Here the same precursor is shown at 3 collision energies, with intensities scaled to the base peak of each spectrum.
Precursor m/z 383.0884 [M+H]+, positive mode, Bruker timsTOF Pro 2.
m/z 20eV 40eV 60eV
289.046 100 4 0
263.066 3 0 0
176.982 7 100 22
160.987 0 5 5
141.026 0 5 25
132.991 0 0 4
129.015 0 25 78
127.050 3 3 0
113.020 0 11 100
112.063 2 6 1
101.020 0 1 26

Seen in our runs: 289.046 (C11H11F2N2O3S+) tops the low-energy scan, 113.020 (C6H3F2+) tops the high-energy scan.
Q: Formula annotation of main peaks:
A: 289.046 C11H11F2N2O3S+, 176.982 C6H3F2O2S+, 113.020 C6H3F2+
Q: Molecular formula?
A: C17H16F2N2O4S
Q: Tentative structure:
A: O=C(Oc1ccccc1)N1CCN(S(=O)(=O)c2ccc(F)cc2F)CC1
